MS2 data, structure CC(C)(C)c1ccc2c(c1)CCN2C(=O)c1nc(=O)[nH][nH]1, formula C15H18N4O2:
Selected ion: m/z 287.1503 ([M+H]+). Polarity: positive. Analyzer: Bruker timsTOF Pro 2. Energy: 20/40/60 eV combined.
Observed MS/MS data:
tall [30-100%]: m/z 112.0149 [C3H2N3O2+]; 160.1126 [C11H14N+]; 231.0881 [C11H11N4O2+]; 287.1504 [C15H19N4O2+]
medium [5-30%]: m/z 118.0658 [C8H8N+]; 119.0735 [C8H9N+]; 120.0814 [C8H10N+]; 145.0892 [C10H11N+]; 146.0606 [C9H8NO+]
short [0-5%]: m/z 84.0194 [C2H2N3O+]; 91.0548 [C7H7+]; 132.0815; 144.0821 [C10H10N+]; 175.1353 [C12H17N+]; 176.1444 [C12H18N+]
